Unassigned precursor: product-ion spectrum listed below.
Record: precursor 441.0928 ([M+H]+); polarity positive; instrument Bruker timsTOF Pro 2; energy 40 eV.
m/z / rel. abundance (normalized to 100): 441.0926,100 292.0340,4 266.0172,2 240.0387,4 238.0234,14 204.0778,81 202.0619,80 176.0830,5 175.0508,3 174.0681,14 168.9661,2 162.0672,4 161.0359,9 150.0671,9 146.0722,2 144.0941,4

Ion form [M+H]+; neutral M computed as 441.0928 - 1.0073 = 440.0855.
Allowing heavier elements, C21H21BrN4O2 fits at +1.7 ppm (RDBE 13).
Fragments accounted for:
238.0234 C11H13BrN+, loss of C10H9N3O2
204.0778 C10H10N3O2+, loss of C11H12BrN
202.0619 C10H8N3O2+, loss of C11H14BrN
176.0830 C9H10N3O+, loss of C12H12BrNO
174.0681 C9H8N3O+, loss of C12H14BrNO
162.0672 C8H8N3O+, loss of C13H14BrNO
161.0359 C8H5N2O2+, loss of C13H17BrN2
These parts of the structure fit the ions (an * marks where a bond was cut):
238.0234 *N1CCC(c2cccc(Br)c2)CC1
204.0778 *C(=O)c1ccc(=O)n(-c2cnn(C)c2)c1
202.0619 *C(=O)c1ccc(=O)n(-c2cnn(C)c2)c1
176.0830 *c1ccc(=O)n(-c2cnn(C)c2)c1
We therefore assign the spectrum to Cn1cc(-n2cc(C(=O)N3CCC(c4cccc(Br)c4)CC3)ccc2=O)cn1, a compound of formula C21H21BrN4O2.
